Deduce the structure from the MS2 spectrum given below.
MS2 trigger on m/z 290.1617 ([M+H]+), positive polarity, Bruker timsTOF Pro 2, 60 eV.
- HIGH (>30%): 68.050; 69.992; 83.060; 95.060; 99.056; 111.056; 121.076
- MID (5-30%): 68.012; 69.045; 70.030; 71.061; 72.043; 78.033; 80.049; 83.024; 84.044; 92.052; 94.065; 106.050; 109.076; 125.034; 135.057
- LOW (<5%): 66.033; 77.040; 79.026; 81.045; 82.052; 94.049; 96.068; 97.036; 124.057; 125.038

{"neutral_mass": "289.1539", "formula": "C14H19N5O2", "groups": "amide, tertiary amine, pyrazole", "smiles": "Cc1cnn(C2CN(CCC(=O)Nc3cc(C)on3)C2)c1"}
